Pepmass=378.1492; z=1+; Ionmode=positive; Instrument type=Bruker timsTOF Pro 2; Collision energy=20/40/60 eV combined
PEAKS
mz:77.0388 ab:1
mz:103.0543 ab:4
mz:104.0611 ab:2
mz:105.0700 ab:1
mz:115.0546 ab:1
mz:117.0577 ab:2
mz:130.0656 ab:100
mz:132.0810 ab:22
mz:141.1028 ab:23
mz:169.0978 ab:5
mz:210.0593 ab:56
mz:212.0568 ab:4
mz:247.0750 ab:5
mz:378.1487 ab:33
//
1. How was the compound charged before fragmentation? [M+H]+
2. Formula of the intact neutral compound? C18H23N3O4S
3. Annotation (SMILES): CS(=O)(=O)N1Cc2ccccc2CC1C(=O)N1CCN2C(=O)CCC2C1
4. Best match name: 2-(2-methanesulfonyl-1,2,3,4-tetrahydroisoquinoline-3-carbonyl)-octahydropyrrolo[1,2-a]pyrazin-6-one
